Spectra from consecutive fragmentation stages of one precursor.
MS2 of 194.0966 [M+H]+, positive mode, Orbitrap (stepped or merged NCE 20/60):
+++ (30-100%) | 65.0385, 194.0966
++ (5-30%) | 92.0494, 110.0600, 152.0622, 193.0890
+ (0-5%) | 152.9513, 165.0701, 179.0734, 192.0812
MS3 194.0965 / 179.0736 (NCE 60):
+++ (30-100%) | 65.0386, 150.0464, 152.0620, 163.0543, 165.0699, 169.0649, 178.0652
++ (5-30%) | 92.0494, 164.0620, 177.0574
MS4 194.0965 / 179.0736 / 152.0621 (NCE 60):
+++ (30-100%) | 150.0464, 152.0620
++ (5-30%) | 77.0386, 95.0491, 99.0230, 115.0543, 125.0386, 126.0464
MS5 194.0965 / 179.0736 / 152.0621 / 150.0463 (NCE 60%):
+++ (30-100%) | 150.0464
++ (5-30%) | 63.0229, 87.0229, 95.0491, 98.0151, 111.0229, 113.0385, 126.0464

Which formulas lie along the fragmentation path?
C14H12N+, minus CH3 gives C13H9N+, minus CHN gives C12H8+, minus H2 gives C12H6+
Formula	C14H11N
Name	MPEP
Smiles	Cc1cccc(C#Cc2ccccc2)n1
